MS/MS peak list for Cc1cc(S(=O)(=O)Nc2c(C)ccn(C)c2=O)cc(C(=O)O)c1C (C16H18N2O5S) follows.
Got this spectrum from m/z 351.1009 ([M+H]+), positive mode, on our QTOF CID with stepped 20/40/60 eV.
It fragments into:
strong (>30%): 138.0793 [C7H10N2O+]
medium (5-30%): 95.0606 [C5H7N2+] 109.0765 [C6H9N2+] 333.0905 [C16H17N2O4S+]
weak (<5%): 146.0718 351.1018 [C16H19N2O5S+]
CCS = 173.8
